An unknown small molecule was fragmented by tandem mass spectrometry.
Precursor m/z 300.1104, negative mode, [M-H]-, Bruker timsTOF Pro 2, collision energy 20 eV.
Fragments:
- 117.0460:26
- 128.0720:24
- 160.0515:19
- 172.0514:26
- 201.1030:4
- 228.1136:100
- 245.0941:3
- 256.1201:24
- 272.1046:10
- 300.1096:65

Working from [M-H]-: M = 300.1104 + 1.0073 = 301.1177 Da.
Mass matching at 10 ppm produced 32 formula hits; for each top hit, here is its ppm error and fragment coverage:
C14H15N5O3 +0.6 ppm, 100%
C11H16FN5O4 -3.2 ppm, 89%
C12H20N3O4P -4.9 ppm, 89%
C12H12FN9 -7.6 ppm, 80%
C14H15N5O3 was retained as the molecular formula: +0.6 ppm, RDBE 10, best fragment agreement.
Peak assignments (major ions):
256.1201 C13H14N5O-, loss of carbon dioxide (CO2)
128.0720 C6H10NO2-, loss of C8H4N4O
Solution: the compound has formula C14H15N5O3 and SMILES CC1(C(=O)O)CCN(C(=O)c2ccc(-n3cnnn3)cc2)C1.
